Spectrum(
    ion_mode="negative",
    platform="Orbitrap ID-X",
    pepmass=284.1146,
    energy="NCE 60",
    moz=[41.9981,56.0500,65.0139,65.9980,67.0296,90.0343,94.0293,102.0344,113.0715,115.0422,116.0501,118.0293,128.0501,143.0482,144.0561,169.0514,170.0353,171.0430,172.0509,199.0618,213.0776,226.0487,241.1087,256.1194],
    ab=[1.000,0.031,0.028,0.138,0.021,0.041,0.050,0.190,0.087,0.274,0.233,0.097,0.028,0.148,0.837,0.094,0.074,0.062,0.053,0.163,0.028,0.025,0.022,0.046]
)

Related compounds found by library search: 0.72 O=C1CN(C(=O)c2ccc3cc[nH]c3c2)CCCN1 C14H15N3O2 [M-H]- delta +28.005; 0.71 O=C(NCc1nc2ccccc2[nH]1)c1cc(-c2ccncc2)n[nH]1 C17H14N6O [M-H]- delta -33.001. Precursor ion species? [M-H]-. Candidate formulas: C11H19ClF3N3 (-0.3 ppm), C10H20FNO7 (-1.8 ppm), C14H15N5O2 (-2.4 ppm), C11H21F2NO3S (+3.0 ppm); 10 CHNOPSFCl formulas within 5 ppm. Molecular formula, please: C14H15N5O2. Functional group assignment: amide; lactam; pyridine; pyrazole. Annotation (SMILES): O=C1CN(C(=O)c2cn[nH]c2-c2ccncc2)CCCN1. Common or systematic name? 4-[3-(pyridin-4-yl)-1H-pyrazole-4-carbonyl]-1,4-diazepan-2-one.
